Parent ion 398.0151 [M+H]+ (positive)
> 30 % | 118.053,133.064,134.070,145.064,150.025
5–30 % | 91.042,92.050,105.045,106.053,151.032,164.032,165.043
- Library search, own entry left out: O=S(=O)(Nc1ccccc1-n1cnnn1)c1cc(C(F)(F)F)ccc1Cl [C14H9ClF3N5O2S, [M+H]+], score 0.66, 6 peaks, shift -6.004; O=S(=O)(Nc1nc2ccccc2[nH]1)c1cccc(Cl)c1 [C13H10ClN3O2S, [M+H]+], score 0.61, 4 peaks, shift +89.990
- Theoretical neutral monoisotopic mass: 397.0070
- what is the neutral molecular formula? C14H12ClN5O3S2
- Give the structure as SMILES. CSc1nnnn1-c1cccc(NS(=O)(=O)c2cccc(Cl)c2O)c1
- Which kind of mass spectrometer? Bruker timsTOF Pro 2
- CE: 60 eV
- Collision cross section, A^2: 185.5
